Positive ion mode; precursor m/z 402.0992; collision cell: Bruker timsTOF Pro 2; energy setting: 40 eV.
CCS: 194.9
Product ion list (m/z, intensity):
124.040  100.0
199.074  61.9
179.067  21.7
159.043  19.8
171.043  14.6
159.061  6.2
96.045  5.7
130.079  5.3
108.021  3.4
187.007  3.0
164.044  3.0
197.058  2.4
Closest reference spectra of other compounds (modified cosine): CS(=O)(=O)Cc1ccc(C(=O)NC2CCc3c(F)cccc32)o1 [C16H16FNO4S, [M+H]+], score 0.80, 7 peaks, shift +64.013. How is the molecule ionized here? [M+H]+. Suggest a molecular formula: C18H18F3NO4S. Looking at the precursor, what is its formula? C18H19F3NO4S+. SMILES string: O=S(C)(=O)Cc1ccc(C(=O)NC2(c3cccc(C(F)(F)F)c3)CCC2)o1.
